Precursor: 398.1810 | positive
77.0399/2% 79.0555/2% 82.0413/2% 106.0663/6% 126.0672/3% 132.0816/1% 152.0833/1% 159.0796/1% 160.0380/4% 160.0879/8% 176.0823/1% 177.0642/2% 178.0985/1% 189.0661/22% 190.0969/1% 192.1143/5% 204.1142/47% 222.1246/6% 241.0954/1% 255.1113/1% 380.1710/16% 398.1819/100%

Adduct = [M+H]+
Neutral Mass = 397.1726
Formula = C18H22F3N5O2
Fragments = 380.1710 C18H21F3N5O+; 222.1246 C11H16N3O2+; 189.0661 C10H9N2O2+; 160.0380 C7H5F3N+
Smiles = Cc1cc(C(F)(F)F)cc(NCC2CC(c3nnc4n3CCOC4)CC2O)n1
Instrument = Bruker timsTOF Pro 2
Collision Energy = stepped 20/40/60 eV
Ccs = 195.7
